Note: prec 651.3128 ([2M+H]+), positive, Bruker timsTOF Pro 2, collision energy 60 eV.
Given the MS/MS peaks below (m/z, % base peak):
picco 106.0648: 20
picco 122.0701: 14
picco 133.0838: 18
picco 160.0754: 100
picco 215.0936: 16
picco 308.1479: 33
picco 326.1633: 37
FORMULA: C17H19N5O2
RDBE: 11
SMILES: c1cccc(N2CCC(NC(=O)c3cc(C)nc(NC)n3)C2=O)c1
